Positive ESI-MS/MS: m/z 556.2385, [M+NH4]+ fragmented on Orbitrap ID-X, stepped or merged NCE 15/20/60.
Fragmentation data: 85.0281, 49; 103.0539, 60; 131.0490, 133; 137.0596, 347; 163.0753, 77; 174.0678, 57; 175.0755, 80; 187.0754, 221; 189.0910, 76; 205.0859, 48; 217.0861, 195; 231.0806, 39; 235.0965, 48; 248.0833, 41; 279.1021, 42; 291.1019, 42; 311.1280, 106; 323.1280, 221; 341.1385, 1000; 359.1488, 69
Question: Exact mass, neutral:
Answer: 538.2050
Question: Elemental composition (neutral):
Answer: C26H34O12
Question: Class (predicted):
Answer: Lignans, neolignans and related compounds > Lignan glycosides
Question: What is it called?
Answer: Olivil 4'-O-beta-D-glucopyranoside
Question: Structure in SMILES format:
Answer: COc1cc(CC2(O)COC(c3ccc(OC4OC(CO)C(O)C(O)C4O)c(OC)c3)C2CO)ccc1O
Question: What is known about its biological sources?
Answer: Eucommia ulmoides, Cerbera manghas
